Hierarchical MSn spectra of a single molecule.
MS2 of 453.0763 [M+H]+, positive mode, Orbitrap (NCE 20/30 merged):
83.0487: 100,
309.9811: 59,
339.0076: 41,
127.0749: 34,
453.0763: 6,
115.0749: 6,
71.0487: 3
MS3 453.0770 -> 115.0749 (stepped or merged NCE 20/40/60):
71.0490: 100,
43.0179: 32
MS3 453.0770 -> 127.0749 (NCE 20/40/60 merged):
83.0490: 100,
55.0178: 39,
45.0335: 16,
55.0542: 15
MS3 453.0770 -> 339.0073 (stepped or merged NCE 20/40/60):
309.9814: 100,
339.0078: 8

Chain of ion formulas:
C17H20F3N2O5S2+ -(C11H9F3N2O3S2)-> C6H11O2+
C17H20F3N2O5S2+ -(C10H9F3N2O3S2)-> C7H11O2+
- Give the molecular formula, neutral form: C17H19F3N2O5S2
- Enter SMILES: Cc1sc(C)c(S(=O)(=O)N2CCC3(CC2)OCCO3)c1-c1cc(C(F)(F)F)on1
